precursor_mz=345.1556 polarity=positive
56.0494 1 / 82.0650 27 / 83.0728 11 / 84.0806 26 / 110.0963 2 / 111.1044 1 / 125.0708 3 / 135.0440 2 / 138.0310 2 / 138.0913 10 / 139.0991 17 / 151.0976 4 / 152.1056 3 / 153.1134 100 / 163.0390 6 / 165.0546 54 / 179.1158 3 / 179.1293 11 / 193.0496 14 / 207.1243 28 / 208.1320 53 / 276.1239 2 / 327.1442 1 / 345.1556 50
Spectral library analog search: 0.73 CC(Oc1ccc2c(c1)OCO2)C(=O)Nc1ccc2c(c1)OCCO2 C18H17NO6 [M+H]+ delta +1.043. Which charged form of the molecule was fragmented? [M+H]+. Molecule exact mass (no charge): 344.1485. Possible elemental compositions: C17H20N4O4 (-0.4 ppm), C11H21N8O3P (+2.6 ppm), C14H21FN4O5 (-3.7 ppm); 32 CHNOPSFCl formulas within 5 ppm. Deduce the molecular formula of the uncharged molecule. C17H20N4O4. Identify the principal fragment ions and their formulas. 207.1243 C10H15N4O+, 193.0496 C10H9O4+, 165.0546 C9H9O3+, 153.1134 C7H13N4+, 139.0991 C8H13NO+, 84.0806 C5H10N+, 83.0728 C5H9N+, 82.0650 C5H8N+. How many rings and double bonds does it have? 10. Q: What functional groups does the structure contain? amide; benzene ring; piperidine. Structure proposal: CC(Oc1ccc2c(c1)OCO2)C(=O)N1CCC(n2nccn2)CC1. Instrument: Orbitrap ID-X. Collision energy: 20% (normalized).
